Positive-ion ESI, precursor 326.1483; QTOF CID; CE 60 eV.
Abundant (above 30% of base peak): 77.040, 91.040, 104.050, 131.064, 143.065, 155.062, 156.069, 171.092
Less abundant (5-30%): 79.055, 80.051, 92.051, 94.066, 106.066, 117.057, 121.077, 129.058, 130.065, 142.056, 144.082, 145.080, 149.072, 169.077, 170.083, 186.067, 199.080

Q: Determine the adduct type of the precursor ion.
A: [M+H]+
Q: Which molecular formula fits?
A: C16H18F3N3O
Q: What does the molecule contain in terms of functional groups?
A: amide, pyridine, imidazole, trifluoromethyl
Q: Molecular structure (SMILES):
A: Cc1c(C(=O)NC(C)(C)C(F)(F)F)ccc2cnc(C3CC3)n12
